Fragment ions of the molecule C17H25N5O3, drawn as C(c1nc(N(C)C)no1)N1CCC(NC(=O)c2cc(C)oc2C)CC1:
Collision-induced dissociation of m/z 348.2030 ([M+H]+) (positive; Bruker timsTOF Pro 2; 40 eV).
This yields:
ProductMz RA
123.0444  1000
192.1024  102
175.0871  90
231.1498  65
105.0702  59
235.1452  31
81.0337   23
CCS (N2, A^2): 189.5
